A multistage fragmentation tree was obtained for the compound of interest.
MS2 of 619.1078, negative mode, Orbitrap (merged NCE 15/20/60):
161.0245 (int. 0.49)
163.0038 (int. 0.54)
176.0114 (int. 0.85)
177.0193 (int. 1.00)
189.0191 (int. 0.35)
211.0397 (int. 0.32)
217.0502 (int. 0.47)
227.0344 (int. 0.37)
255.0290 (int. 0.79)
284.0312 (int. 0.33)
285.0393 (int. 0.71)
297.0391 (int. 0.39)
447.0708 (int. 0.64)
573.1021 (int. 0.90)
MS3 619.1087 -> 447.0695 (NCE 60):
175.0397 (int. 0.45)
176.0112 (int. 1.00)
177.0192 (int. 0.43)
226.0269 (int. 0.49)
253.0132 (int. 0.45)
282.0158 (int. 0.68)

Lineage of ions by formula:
C31H23O14- -(C7H8O5)-> C24H15O9-
- What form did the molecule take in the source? [M+HCOO]-
- Assigned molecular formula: C30H22O12
- Best-matching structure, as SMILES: O=C1Oc2cc(O)c3c(c2C12c1c(O)cc(O)cc1OC2c1ccc(O)c(O)c1)OC(c1ccc(O)c(O)c1)C(O)C3
